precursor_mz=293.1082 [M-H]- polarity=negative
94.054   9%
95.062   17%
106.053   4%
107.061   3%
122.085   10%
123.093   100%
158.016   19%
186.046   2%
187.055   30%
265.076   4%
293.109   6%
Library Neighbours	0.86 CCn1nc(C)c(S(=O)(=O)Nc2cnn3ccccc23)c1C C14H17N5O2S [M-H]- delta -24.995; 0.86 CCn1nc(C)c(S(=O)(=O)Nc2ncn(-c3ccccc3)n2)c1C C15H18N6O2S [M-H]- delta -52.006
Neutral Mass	294.1150
Formula	C13H18N4O2S
Fragments	187.055 C7H11N2O2S-; 158.016 C5H6N2O2S-; 123.093 C7H11N2-; 122.085 C7H10N2-; 95.062 C5H7N2-
Rdbe	7
Groups	sulfonamide, pyridine, pyrazole
Smiles	CCn1nc(C)c(S(=O)(=O)Nc2cccnc2C)c1C
Instrument	Bruker timsTOF Pro 2
Collision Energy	40 eV
Ccs	166.5
